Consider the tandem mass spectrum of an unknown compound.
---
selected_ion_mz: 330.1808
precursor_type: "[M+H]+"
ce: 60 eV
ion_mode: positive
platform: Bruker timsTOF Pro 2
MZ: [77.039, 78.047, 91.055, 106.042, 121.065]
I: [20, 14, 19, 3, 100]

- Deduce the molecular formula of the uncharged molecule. C18H23N3O3
- Predicted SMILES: COc1ccc(COCC(=O)N2CCCC(c3ccn[nH]3)C2)cc1
- Proper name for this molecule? 2-[(4-methoxyphenyl)methoxy]-1-[3-(1H-pyrazol-5-yl)piperidin-1-yl]ethan-1-one
